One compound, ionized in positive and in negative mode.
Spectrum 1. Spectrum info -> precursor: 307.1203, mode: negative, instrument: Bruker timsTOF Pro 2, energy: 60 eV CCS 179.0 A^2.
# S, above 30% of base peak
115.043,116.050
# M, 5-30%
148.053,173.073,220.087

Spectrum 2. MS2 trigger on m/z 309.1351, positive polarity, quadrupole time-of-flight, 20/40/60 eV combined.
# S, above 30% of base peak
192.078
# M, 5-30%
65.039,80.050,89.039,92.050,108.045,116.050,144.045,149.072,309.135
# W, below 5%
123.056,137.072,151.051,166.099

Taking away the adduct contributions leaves 308.1276 from 307.1203 as [M-H]-; 308.1278 from 309.1351 as [M+H]+.
formula: C17H16N4O2
fragments: from the [M+H]+ precursor, 192.078 C9H10N3O2+; 149.072 C8H9N2O+; 144.045 C9H6NO+; 116.050 C8H6N+; 108.045 C6H6NO+
smiles: c1(C(=O)N2CCc3c(ncn(C)c3=O)C2)cc2ccccc2[nH]1
